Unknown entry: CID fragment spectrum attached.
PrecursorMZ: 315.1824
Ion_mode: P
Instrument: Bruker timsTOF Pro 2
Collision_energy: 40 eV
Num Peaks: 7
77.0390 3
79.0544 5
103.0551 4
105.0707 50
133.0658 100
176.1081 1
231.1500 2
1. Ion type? [M+H]+
2. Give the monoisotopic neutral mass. 314.1743
3. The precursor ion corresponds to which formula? C17H23N4O2+
4. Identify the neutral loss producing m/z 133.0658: C8H14N4O
5. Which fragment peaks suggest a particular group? 77.0390 = phenyl
6. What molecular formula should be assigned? C17H22N4O2
7. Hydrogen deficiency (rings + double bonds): 9
8. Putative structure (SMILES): Cc1cc(C)cc(C(=O)N2CCN(Cc3nc(C)no3)CC2)c1
